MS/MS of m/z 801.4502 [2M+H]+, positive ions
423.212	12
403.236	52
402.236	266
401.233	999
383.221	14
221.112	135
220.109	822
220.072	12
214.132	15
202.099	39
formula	C20H28N6O3
precursor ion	C40H57N12O6+
smiles	C1CC(CNC(C)=O)Cc2c(C(=O)NC(c3nc(C4CC4)no3)C(C)C)cnn21
instrument	Bruker timsTOF Pro 2
collision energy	20/40/60 eV combined
ccs	275.6
